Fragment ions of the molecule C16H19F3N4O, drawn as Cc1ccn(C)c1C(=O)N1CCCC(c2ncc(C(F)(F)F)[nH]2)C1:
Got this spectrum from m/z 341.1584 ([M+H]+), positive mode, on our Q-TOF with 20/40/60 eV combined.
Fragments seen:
94.0656 | 59
122.0607 | 999
246.0852 | 71
341.1588 | 76
Ion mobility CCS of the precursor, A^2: 171.3
